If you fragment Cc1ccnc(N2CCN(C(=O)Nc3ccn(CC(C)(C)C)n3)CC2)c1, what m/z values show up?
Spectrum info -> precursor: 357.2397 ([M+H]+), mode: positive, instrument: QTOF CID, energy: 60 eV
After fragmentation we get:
79.054:13;81.068:8;92.049:19 C6H6N+;94.067:15;108.081:15 C7H10N+
110.036:80 C4H4N3O+;117.057:10 C8H7N+;121.076:20 C7H9N2+;135.093:100;136.087:13 C7H10N3+
161.107:20 C10H13N2+
